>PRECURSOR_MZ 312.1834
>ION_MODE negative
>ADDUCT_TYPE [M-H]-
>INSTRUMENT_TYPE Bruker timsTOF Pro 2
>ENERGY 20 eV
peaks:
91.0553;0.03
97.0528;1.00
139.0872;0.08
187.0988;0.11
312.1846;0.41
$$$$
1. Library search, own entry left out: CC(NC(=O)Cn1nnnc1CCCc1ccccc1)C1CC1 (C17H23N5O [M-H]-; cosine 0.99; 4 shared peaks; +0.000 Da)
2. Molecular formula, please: C17H23N5O
3. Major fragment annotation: 187.0988 C10H11N4-, 97.0528 C3H5N4-, 91.0553 C7H7-
4. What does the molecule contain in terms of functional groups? amide, benzene ring
5. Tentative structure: O=C(Cn1nnnc1CCCc1ccccc1)NCC1CCC1
